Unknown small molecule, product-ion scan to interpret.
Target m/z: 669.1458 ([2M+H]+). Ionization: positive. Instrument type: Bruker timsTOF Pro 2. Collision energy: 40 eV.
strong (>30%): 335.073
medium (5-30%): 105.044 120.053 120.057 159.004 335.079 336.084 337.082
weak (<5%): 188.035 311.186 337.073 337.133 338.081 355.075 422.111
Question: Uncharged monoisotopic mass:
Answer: 334.0678
Question: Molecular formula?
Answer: C15H9F3N4O2
Question: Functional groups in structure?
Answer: amide, benzene ring, pyridine, aryl fluoride
Question: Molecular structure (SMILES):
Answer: O=C(NCc1nc(-c2ccccn2)no1)c1cc(F)c(F)c(F)c1
